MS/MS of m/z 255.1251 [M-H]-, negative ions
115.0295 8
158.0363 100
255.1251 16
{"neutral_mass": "256.1324", "formula": "C14H16N4O", "rdbe": "9", "smiles": "CCC(C#N)(CC)C(=O)Nc1cc2cc[nH]c2cn1", "name": "2-cyano-2-ethyl-N-{1H-pyrrolo[2,3-c]pyridin-5-yl}butanamide", "instrument": "Bruker timsTOF Pro 2", "collision_energy": "20/40/60 eV combined", "ccs": "172.5"}
